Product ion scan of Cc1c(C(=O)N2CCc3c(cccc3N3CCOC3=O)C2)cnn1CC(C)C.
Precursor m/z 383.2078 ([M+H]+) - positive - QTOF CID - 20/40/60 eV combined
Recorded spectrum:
109.0405:0.59 = C5H5N2O+
115.0553:0.05 = C9H7+
117.0652:0.03
130.0665:0.08 = C9H8N+
143.0739:0.05 = C10H9N+
158.0977:0.11 = C11H12N+
165.1033:0.67 = C9H13N2O+
202.0876:0.23 = C12H12NO2+
203.0859:0.04
219.1136:0.06 = C12H15N2O2+
245.0930:0.25 = C13H13N2O3+
383.2086:1.00 = C21H27N4O3+
Ion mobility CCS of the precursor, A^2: 193.7
